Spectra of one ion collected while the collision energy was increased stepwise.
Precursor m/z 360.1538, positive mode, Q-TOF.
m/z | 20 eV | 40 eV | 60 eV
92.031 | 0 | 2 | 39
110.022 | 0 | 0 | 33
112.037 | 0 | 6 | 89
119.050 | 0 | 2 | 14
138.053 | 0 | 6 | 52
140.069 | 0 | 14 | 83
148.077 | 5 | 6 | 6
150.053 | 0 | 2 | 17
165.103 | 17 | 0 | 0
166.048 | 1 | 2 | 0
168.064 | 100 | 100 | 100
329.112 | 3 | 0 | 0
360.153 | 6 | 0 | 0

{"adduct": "[M+H]+", "fragments": "168.064 C6H9F3NO+, 165.103 C9H13N2O+, 150.053 C6H7F3N+, 140.069 C5H9F3N+, 138.053 C5H7F3N+, 119.050 C8H7O+, 112.037 C3H5F3N+, 110.022 C3H3F3N+", "formula": "C16H20F3N3O3", "smiles": "CNC(=O)c1cccc(CNC(=O)C2COCCN2CC(F)(F)F)c1"}
